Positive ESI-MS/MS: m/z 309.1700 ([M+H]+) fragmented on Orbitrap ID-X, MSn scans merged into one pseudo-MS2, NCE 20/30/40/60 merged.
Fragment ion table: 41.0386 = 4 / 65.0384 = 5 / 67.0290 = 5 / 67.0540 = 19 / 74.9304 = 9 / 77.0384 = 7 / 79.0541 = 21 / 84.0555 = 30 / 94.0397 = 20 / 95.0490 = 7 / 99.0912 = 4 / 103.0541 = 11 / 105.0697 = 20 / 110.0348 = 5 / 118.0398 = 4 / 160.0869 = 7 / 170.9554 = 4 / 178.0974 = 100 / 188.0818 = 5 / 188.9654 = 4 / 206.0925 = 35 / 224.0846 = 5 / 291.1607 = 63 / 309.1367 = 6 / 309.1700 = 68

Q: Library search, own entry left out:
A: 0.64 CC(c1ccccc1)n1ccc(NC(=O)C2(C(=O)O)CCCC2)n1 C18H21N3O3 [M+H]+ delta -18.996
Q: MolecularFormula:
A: C18H20N4O
Q: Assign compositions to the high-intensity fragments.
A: 291.1607 C18H19N4+; 160.0869 C9H10N3+; 105.0697 C8H9+; 103.0541 C8H7+; 77.0384 C6H5+
Q: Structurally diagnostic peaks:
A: 77.0384 = phenyl
Q: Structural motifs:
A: amide, benzene ring, pyrazole, pyrimidine
Q: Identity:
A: N-(3,5-DIMETHYLPHENYL)-7-(PROPAN-2-YL)PYRAZOLO[1,5-A]PYRIMIDINE-5-CARBOXAMIDE
Q: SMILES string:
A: Cc1cc(C)cc(NC(=O)c2cc(C(C)C)n3nccc3n2)c1
